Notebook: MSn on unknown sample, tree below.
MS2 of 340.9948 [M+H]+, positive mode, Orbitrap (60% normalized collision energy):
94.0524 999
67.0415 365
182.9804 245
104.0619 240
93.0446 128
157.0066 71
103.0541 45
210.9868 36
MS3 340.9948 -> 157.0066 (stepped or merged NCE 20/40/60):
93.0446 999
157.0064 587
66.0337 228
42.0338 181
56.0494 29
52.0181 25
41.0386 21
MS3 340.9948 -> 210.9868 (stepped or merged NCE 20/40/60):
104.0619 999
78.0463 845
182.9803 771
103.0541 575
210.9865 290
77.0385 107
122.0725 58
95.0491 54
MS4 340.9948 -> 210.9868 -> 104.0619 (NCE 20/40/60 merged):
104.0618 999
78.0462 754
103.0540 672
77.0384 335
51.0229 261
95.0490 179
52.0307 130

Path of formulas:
C13H14BrN2O2S+ -(C8H9Br)-> C5H5N2O2S+
1. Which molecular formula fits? C13H13BrN2O2S
2. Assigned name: 2-bromo-4,5-dimethyl-N-(4-pyridinyl)benzenesulfonamide
3. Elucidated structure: Cc1cc(Br)c(S(=O)(=O)Nc2ccncc2)cc1C
